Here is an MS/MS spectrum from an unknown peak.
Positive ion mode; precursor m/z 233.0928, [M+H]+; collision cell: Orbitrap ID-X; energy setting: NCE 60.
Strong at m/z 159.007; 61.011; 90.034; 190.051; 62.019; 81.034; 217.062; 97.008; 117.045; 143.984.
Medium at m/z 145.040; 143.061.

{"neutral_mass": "232.0848", "precursor_ion": "C12H13N2O3+", "formula": "C12H12N2O3", "groups": "carboxylic acid; benzene ring", "smiles": "CC(C)n1nc(C(=O)O)c2ccccc2c1=O"}
